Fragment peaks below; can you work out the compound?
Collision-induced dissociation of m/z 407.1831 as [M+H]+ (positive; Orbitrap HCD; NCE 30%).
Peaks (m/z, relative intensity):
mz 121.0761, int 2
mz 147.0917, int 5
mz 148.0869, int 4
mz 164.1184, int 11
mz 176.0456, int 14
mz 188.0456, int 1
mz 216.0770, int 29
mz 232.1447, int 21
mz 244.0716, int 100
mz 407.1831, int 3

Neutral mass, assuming [M+H]+: 407.1831 - 1.0073 = 406.1758 Da.
Exam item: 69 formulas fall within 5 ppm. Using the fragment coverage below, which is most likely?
C16H25F3N6OS -1.1 ppm, 92%
C21H22N6O3 +1.2 ppm, 100%
C18H23FN6O4 -1.6 ppm, 100%
C20H26F4O4 -2.2 ppm, 89%
C18H26ClF3N4O +2.7 ppm, 100%
Tie-break: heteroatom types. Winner C21H22N6O3 (+1.2 ppm, RDBE 14); runner-up C18H23FN6O4 needs more element kinds.
Identify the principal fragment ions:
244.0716 C12H10N3O3+, loss of C9H13N3
232.1447 C13H18N3O+, loss of C8H5N3O2
216.0770 C11H10N3O2+, loss of C10H13N3O
176.0456 C8H6N3O2+, loss of C13H17N3O
164.1184 C9H14N3+, loss of C12H9N3O3
Fragment-to-structure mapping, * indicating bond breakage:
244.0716 *C(=O)CCCn1ncn2c(cc3occc32)c1=O
232.1447 *CCCC(=O)N1CCN(c2ccccn2)CC1
216.0770 *CCCn1ncn2c(cc3occc32)c1=O
176.0456 *n1ncn2c(cc3occc32)c1=O
What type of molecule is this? Piperazines
Spectrum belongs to 7-{4-OXO-4-[4-(2-PYRIDYL)PIPERAZINO]BUTYL}FURO[2',3':4,5]PYRROLO[1,2-D][1,2,4]TRIAZIN-8(7H)-ONE (C21H22N6O3); structure given as O=C(CCCn1ncn2c(cc3occc32)c1=O)N1CCN(c2ccccn2)CC1.
